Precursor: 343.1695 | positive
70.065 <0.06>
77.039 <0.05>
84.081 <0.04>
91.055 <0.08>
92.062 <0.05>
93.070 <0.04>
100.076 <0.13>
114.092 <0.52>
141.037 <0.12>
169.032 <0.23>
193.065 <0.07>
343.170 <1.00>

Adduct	[M+H]+
Candidate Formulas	C9H26N8O2S2 (+0.6 ppm), C16H26N2O4S (+2.6 ppm), C18H24F2O4 (-6.0 ppm), C13H22N6O5 (-8.6 ppm), C21H26O2S (-9.1 ppm); 57 CHNOPSFCl formulas within 10 ppm
Formula	C16H26N2O4S
Fragments	169.032 C8H9O2S+, 141.037 C7H9OS+, 114.092 C6H12NO+, 100.076 C5H10NO+, 91.055 C7H7+
Diagnostic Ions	100.076 = methylene-morpholinium; 77.039 = phenyl
Smiles	CCOc1cc(C)c(C)cc1S(=O)(=O)NCCN1CCOCC1
Instrument	Bruker timsTOF Pro 2
Collision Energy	stepped 20/40/60 eV
Ccs	181.9
